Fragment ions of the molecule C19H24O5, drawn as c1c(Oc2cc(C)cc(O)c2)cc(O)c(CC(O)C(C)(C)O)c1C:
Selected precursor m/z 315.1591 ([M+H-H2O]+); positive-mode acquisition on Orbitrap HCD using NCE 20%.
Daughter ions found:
less abundant (5-30%)	191.1069; 315.1580
abundant (>30%)	115.0391; 243.1020
